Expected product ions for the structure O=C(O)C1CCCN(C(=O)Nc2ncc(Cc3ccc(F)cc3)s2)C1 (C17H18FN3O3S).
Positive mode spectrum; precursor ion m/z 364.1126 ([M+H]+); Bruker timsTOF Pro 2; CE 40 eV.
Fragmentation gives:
```
84.081, 350 "C5H10N+"
109.045, 67 "C7H6F+"
112.076, 195 "C6H10NO+"
128.071, 235 "C6H10NO2+"
130.087, 185 "C6H12NO2+"
209.055, 135 "C10H10FN2S+"
235.034, 1000 "C11H8FN2OS+"
237.032, 62 "C10H9N2O3S+"
```
Collision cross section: 185.6
